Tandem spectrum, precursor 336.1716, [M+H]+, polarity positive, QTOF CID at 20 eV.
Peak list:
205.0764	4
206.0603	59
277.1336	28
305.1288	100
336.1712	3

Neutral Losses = CH5N (methylamine) to 305.1288
Formula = C20H21N3O2
Smiles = CNC(=O)C(C)(C)CNC(=O)c1ccccc1-c1ccccc1C#N
Name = 3-({2'-cyano-[1,1'-biphenyl]-2-yl}formamido)-N,2,2-trimethylpropanamide
